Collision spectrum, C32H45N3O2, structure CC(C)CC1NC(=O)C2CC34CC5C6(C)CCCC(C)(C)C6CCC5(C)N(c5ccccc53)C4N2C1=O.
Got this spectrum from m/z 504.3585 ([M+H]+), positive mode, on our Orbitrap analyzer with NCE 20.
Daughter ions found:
ProductMz | RelativeIntensity
130.0652 | 5.5
191.1783 | 6.5
205.1949 | 10.0
300.1706 | 51.9
312.1708 | 22.2
334.2529 | 20.6
380.2343 | 4.6
504.3584 | 100.0
